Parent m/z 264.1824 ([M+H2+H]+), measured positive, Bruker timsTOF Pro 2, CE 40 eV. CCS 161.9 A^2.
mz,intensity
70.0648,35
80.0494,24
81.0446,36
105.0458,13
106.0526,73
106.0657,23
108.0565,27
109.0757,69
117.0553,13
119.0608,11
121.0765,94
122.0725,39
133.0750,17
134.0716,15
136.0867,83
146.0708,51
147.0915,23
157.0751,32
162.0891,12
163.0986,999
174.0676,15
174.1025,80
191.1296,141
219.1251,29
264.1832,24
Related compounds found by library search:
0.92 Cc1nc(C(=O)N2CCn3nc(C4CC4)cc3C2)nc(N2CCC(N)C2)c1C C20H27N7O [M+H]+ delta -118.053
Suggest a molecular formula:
C13H19N5O
Any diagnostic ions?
70.0648 = pyrrolinium (proline/pyrrolidine immonium)
Structure, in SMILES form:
COC1CN(Cc2cc[nH]c2)CC1c1cn(C)nn1
